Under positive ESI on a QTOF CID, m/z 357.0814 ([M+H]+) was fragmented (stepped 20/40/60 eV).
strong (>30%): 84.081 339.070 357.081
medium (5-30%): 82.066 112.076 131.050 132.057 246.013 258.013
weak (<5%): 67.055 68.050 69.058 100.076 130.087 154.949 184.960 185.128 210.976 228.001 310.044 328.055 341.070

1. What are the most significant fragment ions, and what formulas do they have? 339.070 C15H20BrN2O2+, 258.013 C10H13BrNO2+, 246.013 C9H13BrNO2+, 132.057 C9H8O+, 131.050 C9H7O+, 112.076 C6H10NO+, 84.081 C5H10N+, 82.066 C5H8N+
2. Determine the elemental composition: C15H21BrN2O3
3. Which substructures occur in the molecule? amide; alcohol; secondary amine; benzene ring; pyrrolidine; aryl bromide
4. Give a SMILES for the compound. CC1(C(=O)NCC(O)COc2ccccc2Br)CCNC1
5. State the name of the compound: N-[3-(2-bromophenoxy)-2-hydroxypropyl]-3-methylpyrrolidine-3-carboxamide
